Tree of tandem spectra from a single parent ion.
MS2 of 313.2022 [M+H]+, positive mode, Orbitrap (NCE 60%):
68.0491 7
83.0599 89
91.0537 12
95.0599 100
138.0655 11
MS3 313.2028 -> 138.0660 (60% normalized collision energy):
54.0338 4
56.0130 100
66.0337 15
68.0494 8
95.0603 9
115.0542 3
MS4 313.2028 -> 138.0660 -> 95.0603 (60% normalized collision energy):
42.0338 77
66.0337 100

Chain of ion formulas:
C18H25N4O+ -(C12H17N)-> C6H8N3O+ -(CHNO)-> C5H7N2+
Formula	C18H24N4O
Smiles	Cc1[nH]ncc1CNC(=O)NC1CCC(c2ccccc2)CC1
